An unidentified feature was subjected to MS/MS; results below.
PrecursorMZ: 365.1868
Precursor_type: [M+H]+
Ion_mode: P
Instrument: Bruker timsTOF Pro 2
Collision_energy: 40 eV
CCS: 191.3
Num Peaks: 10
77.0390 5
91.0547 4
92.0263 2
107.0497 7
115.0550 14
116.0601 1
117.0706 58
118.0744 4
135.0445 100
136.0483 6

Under [M+H]+, neutral M equals 365.1868 - 1.0073 = 364.1795 Da.
Elemental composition C22H24N2O3 (+2.3 ppm, RDBE 12), picked from 58 formulas within 10 ppm.
Fragment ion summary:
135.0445 C8H7O2+, loss of C14H18N2O; methylenedioxybenzyl or methoxybenzoyl
117.0706 C9H9+, loss of C13H16N2O3
115.0550 C9H7+, loss of C13H18N2O3
107.0497 C7H7O+, loss of C15H18N2O2
77.0390 C6H5+, loss of C16H20N2O3; phenyl
All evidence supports C22H24N2O3 with the connectivity COc1ccc(C(=O)N2CCN(C(=O)C3(c4ccccc4)CC3)CC2)cc1.
